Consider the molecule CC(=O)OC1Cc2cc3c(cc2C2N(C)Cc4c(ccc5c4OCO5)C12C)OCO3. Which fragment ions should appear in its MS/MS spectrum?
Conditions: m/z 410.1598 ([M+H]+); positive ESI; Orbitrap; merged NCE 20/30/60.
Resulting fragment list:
190.086;51 "C11H12NO2+",
203.086;63,
231.081;68,
261.092;100 "C18H13O2+",
289.087;83 "C19H13O3+",
321.113;54 "C20H17O4+",
350.139;83 "C21H20NO4+",
410.160;95 "C23H24NO6+"
